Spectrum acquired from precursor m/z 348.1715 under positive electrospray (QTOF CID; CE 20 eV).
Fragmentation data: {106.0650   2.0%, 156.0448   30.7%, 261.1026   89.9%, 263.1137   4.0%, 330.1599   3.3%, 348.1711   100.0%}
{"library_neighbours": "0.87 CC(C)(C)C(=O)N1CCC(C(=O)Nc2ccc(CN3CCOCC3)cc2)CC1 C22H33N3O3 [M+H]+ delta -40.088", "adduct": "[M+H]+", "formula": "C21H21N3O2", "fragments": "330.1599 C21H20N3O+; 261.1026 C17H13N2O+; 156.0448 C10H6NO+", "groups": "amide; tertiary amine; benzene ring; pyridine; morpholine", "smiles": "O=C(Nc1cccc(CN2CCOCC2)c1)c1cccc2cccnc12"}
